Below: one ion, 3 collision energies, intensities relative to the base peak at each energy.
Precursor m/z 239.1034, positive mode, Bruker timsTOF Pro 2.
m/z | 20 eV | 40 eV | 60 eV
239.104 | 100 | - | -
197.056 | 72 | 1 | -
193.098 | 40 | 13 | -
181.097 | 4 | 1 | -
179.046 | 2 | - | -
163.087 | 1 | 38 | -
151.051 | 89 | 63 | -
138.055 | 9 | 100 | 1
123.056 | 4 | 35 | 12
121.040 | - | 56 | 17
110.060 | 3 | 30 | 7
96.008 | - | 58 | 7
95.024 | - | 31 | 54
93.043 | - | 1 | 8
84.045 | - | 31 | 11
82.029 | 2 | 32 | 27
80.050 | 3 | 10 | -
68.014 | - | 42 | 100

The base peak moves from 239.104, C11H15N2O4+, at the lowest energy to 68.014, C3H2NO+, at the highest.
Which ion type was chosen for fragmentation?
[M+H-CH3OH]+
Base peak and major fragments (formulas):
197.056 C8H9N2O4+, 193.098 C10H13N2O2+, 163.087 C9H11N2O+, 151.051 C7H7N2O2+, 138.055 C7H8NO2+, 123.056 C6H7N2O+, 121.040 C6H5N2O+, 110.060 C6H8NO+
What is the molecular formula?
C12H18N2O5
Tentative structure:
COCCC(NC(=O)c1cc(C(C)C)no1)C(=O)O
